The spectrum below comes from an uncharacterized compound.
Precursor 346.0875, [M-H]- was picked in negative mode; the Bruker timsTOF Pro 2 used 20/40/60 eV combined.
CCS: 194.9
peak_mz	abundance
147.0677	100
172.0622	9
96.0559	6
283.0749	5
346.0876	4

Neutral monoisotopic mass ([M-H]-): 346.0875 + 1.0073 = 347.0948 Da
Entry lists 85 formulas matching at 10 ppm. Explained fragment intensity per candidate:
C16H15ClFN5O -0.4 ppm, 100%
C17H13N7S -1.6 ppm, 100%
C14H11F2N7O2 +1.6 ppm, 100%
C11H12F3N7O3 -1.7 ppm, 100%
C19H14ClN5 +2.9 ppm, 100%
Fragments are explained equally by C16H15ClFN5O and C17H13N7S; identified formula C16H15ClFN5O (-0.4 ppm, RDBE 11).
Peak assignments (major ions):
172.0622 C8H6N5-, loss of C8H8ClFO
147.0677 C7H7N4-, loss of C9H7ClFNO
Product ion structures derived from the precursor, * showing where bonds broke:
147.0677 *Nc1ccnc2cc(C)nn12
Verdict: Fc1cccc(Cl)c1C(C)NC(=O)Nc1ccnc2cc(C)nn12 (formula C16H15ClFN5O).
